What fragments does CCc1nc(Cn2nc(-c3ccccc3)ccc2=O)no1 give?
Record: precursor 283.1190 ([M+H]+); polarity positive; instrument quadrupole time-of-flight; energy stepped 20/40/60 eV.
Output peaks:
++ (5-30%): 77.039 [C6H5+] 80.013 [C4H2NO+] 103.055 127.054 140.050 145.077 [C9H9N2+] 155.061 [C10H7N2+] 157.075 [C10H9N2+] 173.071 [C10H9N2O+] 182.071 185.071 [C11H9N2O+] 227.093 [C12H11N4O+] 283.120 [C15H15N4O2+] | +++ (30-100%): 115.055 130.065 158.062 199.098 255.125 [C14H15N4O+]
